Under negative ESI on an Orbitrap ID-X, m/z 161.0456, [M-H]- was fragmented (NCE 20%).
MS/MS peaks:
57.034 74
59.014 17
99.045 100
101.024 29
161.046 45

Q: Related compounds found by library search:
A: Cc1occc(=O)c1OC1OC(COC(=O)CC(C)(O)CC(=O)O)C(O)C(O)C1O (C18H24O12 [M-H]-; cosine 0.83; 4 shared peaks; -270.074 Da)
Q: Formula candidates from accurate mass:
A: C6H10O5 (+0.3 ppm)
Q: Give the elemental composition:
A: C6H10O5
Q: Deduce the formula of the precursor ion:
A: C6H9O5-
Q: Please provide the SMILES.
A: CC(O)(CC(=O)O)CC(=O)O
Q: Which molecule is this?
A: Meglutol
